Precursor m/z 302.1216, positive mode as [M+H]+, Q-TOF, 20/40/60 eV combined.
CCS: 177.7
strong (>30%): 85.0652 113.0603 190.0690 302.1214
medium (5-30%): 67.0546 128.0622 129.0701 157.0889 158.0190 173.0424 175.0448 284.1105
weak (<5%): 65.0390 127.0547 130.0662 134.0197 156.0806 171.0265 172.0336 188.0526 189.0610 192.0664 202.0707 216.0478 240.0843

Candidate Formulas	C14H20FNO3S (-1.6 ppm), C17H19NO2S (+2.2 ppm), C9H16ClN9O (-7.7 ppm); 36 CHNOPSFCl formulas within 10 ppm
Formula	C17H19NO2S
Smiles	Cc1ccsc1-c1cccc(NC(=O)C2CCOCC2)c1
Name	N-[3-(3-methylthiophen-2-yl)phenyl]oxane-4-carboxamide
